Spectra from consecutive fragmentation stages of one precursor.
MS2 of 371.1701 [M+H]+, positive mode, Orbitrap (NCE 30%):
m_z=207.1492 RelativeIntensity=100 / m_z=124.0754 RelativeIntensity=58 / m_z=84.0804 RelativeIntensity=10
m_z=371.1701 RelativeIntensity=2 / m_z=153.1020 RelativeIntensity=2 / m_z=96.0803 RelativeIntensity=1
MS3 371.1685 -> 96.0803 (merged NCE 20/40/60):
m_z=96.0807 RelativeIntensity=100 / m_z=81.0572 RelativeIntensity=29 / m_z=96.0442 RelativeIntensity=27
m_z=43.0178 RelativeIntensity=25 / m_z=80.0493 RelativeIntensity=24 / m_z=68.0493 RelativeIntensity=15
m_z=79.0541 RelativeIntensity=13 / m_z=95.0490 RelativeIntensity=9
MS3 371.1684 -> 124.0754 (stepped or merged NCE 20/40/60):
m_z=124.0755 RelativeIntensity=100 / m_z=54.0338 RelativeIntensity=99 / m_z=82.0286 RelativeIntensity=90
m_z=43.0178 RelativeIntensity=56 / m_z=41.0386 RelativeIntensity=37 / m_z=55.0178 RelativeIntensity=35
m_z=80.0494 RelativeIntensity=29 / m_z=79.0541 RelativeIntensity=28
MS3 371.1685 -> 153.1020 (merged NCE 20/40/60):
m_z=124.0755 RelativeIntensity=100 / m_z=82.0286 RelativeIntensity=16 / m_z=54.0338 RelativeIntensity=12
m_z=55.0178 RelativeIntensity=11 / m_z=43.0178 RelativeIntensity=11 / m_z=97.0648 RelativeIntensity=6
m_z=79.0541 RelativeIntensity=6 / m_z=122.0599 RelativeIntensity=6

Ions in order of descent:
C17H22F3N4O2+ -(C11H12F3N3O2)-> C6H10N+
C17H22F3N4O2+ -(C10H12F3N3O)-> C7H10NO+
C17H22F3N4O2+ -(C9H9F3N2O)-> C8H13N2O+
Question: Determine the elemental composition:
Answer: C17H21F3N4O2
Question: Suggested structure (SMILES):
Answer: c1(OC2CCN(Cc3ncoc3C(C)C)CC2)nccc(C(F)(F)F)n1
